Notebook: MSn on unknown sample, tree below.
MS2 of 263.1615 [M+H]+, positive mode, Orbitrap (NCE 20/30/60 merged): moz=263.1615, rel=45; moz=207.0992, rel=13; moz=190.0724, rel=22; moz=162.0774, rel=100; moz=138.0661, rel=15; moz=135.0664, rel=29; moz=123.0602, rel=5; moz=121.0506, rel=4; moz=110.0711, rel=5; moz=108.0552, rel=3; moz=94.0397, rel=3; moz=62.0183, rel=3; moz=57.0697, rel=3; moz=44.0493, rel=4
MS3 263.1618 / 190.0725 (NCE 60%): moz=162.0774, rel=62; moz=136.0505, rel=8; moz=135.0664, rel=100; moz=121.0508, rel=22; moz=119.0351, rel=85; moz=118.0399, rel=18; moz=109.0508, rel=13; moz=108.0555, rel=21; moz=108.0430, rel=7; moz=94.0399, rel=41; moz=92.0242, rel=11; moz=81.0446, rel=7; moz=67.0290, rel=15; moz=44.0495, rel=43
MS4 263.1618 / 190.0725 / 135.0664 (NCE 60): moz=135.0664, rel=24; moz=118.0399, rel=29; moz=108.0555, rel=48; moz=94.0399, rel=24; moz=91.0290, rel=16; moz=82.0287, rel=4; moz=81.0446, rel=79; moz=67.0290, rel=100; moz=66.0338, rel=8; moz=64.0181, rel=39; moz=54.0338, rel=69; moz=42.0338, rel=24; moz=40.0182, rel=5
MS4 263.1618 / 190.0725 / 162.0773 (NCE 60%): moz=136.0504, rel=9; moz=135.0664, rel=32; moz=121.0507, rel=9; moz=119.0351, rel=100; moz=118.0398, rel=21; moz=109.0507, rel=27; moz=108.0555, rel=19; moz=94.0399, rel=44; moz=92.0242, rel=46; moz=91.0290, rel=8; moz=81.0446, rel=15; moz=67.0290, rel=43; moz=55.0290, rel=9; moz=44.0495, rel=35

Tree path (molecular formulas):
C12H19N6O+, minus C4H11N gives C8H8N5O+, minus C2HNO gives C6H7N4+
C12H19N6O+, minus C4H11N gives C8H8N5O+, minus CO gives C7H8N5+
What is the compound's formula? C12H18N6O. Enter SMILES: CC(Nc1ncnc2nc[nH]c12)C(=O)NC(C)(C)C.
